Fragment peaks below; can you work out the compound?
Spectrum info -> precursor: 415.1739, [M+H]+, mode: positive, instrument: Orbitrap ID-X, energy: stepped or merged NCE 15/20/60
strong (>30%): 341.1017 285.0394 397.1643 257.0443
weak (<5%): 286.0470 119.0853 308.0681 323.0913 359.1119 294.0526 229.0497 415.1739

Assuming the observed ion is [M+H]+, M is 415.1739 - 1.0073 = 414.1666 Da.
Formula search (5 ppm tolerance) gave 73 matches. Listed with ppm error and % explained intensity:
C13H24F2N6O7 -2.0 ppm, 96%
C21H28F2O4S -2.4 ppm, 100%
C23H26O7 -3.0 ppm, 98%
Candidate C23H26O7 preferred (-3.0 ppm, RDBE 11); candidates such as C21H28F2O4S achieve the same coverage only with more heteroatom kinds.
MS2 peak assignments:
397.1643 C23H25O6+, loss of water (H2O)
341.1017 C19H17O6+, loss of C4H10O
286.0470 C15H10O6+, loss of C8H17O
285.0394 C15H9O6+, loss of C8H18O
257.0443 C14H9O5+, loss of C9H18O2
Explained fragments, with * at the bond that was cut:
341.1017 *Cc1c(O)c(O)cc2oc3cc(O)c(CC=C(C)C)c(O)c3c(=O)c12
The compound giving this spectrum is Garcinone C, C23H26O7, SMILES CC(C)=CCc1c(O)cc2oc3cc(O)c(O)c(CCC(C)(C)O)c3c(=O)c2c1O.
What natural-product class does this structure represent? Shikimates and Phenylpropanoids / Xanthones / Plant xanthones
Most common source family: Clusiaceae
